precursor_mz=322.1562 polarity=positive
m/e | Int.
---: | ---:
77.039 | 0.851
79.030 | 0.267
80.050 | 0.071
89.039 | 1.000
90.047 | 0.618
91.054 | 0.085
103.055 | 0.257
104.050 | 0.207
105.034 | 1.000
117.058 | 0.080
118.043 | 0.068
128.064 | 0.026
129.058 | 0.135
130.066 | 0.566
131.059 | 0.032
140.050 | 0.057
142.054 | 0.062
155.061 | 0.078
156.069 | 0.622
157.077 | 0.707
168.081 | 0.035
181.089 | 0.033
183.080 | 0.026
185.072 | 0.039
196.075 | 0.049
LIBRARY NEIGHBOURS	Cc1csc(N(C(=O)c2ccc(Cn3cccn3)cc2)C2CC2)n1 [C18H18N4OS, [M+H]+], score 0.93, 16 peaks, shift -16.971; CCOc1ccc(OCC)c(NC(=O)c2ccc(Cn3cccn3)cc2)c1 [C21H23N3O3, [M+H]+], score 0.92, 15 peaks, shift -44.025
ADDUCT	[M+H]+
CANDIDATE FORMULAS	C17H24NO3P (-1.4 ppm), C10H21FN7O2P (+3.4 ppm), C19H19N3O2 (+3.7 ppm), C11H23N5O4S (+5.8 ppm), C14H17F2N7 (-7.6 ppm); 33 CHNOPSFCl formulas within 10 ppm
FORMULA	C19H19N3O2
PRECURSOR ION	C19H20N3O2+
DIAGNOSTIC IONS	105.034 = benzoyl, 91.054 = benzyl/tropylium, 77.039 = phenyl
SMILES	CCOc1ccccc1NC(=O)c1ccc(Cn2cccn2)cc1
INSTRUMENT	Bruker timsTOF Pro 2
COLLISION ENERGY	60 eV
CCS	180.9
